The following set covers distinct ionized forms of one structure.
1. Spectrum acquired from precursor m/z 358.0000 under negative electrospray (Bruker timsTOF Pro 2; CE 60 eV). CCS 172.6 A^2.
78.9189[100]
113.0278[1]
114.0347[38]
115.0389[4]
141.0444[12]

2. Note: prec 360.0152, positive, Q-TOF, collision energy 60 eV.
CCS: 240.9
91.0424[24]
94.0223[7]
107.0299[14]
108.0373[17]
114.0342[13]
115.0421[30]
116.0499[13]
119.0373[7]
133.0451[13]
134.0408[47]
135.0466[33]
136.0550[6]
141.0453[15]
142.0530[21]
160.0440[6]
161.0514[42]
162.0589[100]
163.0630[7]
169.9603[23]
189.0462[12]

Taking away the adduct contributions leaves 359.0073 from 358.0000 as [M-H]-; 359.0079 from 360.0152 as [M+H]+.
Deduce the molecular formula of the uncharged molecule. C16H11BrFN3O. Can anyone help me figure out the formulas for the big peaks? from the [M+H]+ precursor, 169.9603 C6H5BrN+, 162.0589 C9H7FN2+, 161.0514 C9H6FN2+, 142.0530 C9H6N2+, 141.0453 C9H5N2+. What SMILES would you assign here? c1cccc(NC(=O)c2ccc(-n3cccn3)c(F)c2)c1Br.
